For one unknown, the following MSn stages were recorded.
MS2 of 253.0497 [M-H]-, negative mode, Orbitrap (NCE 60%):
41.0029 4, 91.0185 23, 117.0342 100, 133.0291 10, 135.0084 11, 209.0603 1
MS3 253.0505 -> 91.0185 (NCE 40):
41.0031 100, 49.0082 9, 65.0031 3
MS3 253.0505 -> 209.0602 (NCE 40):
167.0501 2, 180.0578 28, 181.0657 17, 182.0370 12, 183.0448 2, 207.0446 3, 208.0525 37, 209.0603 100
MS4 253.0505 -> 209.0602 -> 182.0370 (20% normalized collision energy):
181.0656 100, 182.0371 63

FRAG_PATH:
C15H9O4- -(C9H6O3)-> C6H3O-
C15H9O4- -(CO2)-> C14H9O2- -(C2H3)-> C12H6O2-
1. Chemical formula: C15H10O4
2. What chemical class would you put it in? Phenylpropanoids and polyketides > Flavonoids > Flavones
3. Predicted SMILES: c1(O)cccc2oc(-c3ccc(O)cc3)cc(=O)c12
4. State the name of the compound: 4',5-Dihydroxyflavone
